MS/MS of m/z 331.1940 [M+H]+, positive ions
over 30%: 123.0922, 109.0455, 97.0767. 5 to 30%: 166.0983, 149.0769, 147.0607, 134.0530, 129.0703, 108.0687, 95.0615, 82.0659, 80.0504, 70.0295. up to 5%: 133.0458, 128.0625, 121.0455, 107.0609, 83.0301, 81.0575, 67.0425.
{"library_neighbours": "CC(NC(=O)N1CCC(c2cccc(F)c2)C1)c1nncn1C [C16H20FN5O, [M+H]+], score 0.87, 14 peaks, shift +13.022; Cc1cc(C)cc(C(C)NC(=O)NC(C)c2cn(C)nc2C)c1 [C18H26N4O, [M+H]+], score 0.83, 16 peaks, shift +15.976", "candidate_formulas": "C10H22N10O3 (-2.8 ppm), C18H23FN4O (+3.4 ppm), C13H26N6O2S (+8.9 ppm); 27 CHNOPSFCl formulas within 10 ppm", "formula": "C18H23FN4O", "smiles": "Cn1cc(C(C)NC(=O)N2CCCC2c2cccc(F)c2)c(C)n1", "instrument": "Bruker timsTOF Pro 2", "collision_energy": "60 eV", "ccs": "177.6"}
